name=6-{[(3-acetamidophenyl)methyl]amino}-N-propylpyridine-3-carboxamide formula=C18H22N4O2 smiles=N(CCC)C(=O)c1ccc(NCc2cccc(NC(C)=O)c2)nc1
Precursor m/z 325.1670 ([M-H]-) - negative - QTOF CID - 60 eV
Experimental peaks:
| m/z | rel. int. |
|---|---|
| 91.0310 | 46 |
| 92.0514 | 166 |
| 93.0460 | 999 |
| 105.0453 | 51 |
| 118.0405 | 64 |
| 119.0626 | 29 |
| 132.0453 | 24 |
| 134.0621 | 76 |
| 147.0673 | 65 |
| 176.0819 | 59 |
| 178.1002 | 62 |
| 197.0262 | 24 |
| 198.1010 | 25 |
Ion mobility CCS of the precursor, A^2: 176.7
